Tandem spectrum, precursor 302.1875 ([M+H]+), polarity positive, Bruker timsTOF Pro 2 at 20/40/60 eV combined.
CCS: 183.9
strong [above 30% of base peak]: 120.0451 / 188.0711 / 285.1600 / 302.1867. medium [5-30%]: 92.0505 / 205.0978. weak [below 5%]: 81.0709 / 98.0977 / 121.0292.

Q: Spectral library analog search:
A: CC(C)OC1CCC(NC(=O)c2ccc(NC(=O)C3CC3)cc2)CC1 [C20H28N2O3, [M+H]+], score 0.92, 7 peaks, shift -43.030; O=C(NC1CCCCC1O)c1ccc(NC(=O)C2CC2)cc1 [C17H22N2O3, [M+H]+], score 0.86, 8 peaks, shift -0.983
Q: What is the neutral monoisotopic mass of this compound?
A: 301.1790
Q: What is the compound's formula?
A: C17H23N3O2
Q: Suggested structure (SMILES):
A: NC1CCCCC1NC(=O)c1ccc(NC(=O)C2CC2)cc1
